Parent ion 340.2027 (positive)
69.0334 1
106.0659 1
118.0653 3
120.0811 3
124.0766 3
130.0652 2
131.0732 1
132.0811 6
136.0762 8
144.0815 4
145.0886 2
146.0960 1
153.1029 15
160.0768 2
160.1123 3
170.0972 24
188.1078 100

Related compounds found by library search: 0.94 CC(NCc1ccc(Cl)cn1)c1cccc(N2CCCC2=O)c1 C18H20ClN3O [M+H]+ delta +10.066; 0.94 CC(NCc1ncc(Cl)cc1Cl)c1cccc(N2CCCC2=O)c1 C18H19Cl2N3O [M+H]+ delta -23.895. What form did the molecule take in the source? [M+H]+. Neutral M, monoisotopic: 339.1947. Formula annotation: C20H25N3O2. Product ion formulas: 188.1078 C12H14NO+, 170.0972 C12H12N+, 153.1029 C8H13N2O+, 136.0762 C8H10NO+, 132.0811 C9H10N+. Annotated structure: CC(NCc1noc2c1CCCC2)c1cccc(N2CCCC2=O)c1. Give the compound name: 1-[3-(1-{[(4,5,6,7-tetrahydro-1,2-benzoxazol-3-yl)methyl]amino}ethyl)phenyl]pyrrolidin-2-one. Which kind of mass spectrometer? Bruker timsTOF Pro 2. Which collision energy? 40 eV. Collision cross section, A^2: 182.1.
